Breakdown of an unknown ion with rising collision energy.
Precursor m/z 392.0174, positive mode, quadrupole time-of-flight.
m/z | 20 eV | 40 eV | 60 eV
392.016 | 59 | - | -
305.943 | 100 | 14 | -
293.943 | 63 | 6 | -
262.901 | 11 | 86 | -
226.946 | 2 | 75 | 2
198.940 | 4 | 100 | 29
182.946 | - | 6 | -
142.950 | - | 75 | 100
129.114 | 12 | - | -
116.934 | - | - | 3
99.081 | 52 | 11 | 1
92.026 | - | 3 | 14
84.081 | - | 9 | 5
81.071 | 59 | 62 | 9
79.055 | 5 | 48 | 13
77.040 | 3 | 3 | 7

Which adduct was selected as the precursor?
[M+H]+
Molecular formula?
C14H18BrNO5S
Any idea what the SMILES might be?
CN(CC1CCCOC1)S(=O)(=O)c1ccc(C(=O)O)cc1Br
